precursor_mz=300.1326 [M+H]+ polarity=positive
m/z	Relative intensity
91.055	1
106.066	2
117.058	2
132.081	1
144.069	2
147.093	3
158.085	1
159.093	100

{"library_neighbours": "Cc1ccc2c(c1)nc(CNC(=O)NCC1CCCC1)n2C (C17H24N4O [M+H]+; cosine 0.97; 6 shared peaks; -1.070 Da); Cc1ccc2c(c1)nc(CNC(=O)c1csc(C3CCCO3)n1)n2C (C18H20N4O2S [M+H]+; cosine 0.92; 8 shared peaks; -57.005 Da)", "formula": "C14H16F3N3O", "smiles": "Cc1cccc2nc(CNC(=O)CCC(F)(F)F)n(C)c12", "instrument": "Bruker timsTOF Pro 2", "collision_energy": "40 eV", "ccs": "164.0"}
